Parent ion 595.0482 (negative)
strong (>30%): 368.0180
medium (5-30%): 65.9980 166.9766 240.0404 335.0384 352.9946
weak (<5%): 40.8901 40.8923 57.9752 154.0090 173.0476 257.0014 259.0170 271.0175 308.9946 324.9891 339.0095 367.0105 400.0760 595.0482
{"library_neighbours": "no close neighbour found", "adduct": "[M-H]-", "neutral_mass": "596.0565", "formula": "C23H13F9N4O3S", "class": "Phenylpropanoids and polyketides > Cinnamic acids and derivatives > Cinnamic acid amides", "smiles": "COc1cc(C=C(C#N)C(=O)Nc2nnc(C(F)(F)F)s2)ccc1OCc1ccc(C(F)(F)F)cc1C(F)(F)F", "instrument": "Orbitrap ID-X", "collision_energy": "NCE 30%"}
